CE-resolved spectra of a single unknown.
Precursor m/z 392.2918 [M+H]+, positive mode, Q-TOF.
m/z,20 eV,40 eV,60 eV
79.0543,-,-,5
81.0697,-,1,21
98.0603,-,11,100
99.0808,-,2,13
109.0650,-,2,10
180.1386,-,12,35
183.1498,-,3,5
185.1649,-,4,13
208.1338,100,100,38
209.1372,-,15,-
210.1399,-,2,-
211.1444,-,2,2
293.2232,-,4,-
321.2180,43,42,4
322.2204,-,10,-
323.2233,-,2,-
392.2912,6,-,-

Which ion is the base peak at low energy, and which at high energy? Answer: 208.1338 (C12H18NO2+) and 98.0603 (C5H8NO+), respectively.
- Product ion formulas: 321.2180 C18H29N2O3+, 208.1338 C12H18NO2+, 185.1649 C10H21N2O+, 180.1386 C11H18NO+, 109.0650 C7H9O+, 99.0808 C6H11O+, 98.0603 C5H8NO+, 81.0697 C6H9+
- Which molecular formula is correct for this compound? C22H37N3O3
- Assigned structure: C1CCCN1C(=O)C1CCCCC1C(=O)N1CCN(CC2CCOCC2)CC1
